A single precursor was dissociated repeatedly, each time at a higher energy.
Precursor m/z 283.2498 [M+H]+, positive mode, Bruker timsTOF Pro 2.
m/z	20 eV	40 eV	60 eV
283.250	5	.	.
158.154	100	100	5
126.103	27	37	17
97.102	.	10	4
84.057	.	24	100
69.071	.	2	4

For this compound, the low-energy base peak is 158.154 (C9H20NO+) and the high-energy base peak is 84.057 (C3H6N3+).
{"fragments": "158.154 C9H20NO+, 126.103 C6H12N3+, 97.102 C7H13+, 84.057 C3H6N3+", "formula": "C15H30N4O", "smiles": "CCCn1c(C)nnc1CN(C)C(CO)CC(C)(C)C"}
